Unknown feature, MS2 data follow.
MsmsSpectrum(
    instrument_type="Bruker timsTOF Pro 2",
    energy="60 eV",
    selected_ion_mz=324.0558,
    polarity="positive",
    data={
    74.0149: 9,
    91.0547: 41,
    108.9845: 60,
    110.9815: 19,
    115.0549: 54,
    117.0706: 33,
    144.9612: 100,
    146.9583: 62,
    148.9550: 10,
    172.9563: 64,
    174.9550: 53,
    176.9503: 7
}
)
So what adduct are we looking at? [M+H]+
Give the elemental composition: C16H15Cl2NO2
Substructures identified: amide; alcohol; benzene ring; aryl chloride
Give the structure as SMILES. O=C(NCC(O)Cc1ccccc1)c1c(Cl)cccc1Cl
